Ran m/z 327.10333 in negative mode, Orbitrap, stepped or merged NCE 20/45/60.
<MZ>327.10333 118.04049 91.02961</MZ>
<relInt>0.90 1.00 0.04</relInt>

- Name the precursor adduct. [M-H]-
- Candidate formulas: C15H16N6OS (-0.1 ppm), C11H21FN2O6S (+0.5 ppm), C12H22F2N2O2S2 (+4.7 ppm); 33 CHNOPSFCl formulas within 5 ppm
- Neutral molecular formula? C15H16N6OS
- Compound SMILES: O=C(NC1CCN(c2nccs2)CC1)c1ccc2[nH]cnc2n1
